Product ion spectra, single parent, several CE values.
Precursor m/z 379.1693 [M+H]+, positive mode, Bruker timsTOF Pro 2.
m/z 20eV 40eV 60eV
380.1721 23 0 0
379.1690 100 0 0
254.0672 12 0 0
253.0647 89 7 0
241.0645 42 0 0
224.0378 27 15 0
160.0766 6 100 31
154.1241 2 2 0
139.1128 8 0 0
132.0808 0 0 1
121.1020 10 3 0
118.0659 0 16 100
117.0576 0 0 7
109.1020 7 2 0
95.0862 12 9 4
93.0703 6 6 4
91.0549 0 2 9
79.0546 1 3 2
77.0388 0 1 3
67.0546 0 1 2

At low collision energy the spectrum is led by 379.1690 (C19H27N2O4S+); at high energy, 118.0659 (C8H8N+) takes over.
Fragments	224.0378 C10H10NO3S+; 160.0766 C10H10NO+; 118.0659 C8H8N+; 95.0862 C7H11+
Formula	C19H26N2O4S
Smiles	CC(=O)N1CCc2ccc(S(=O)(=O)N3CCC4(CCOCC4)C3C)cc21
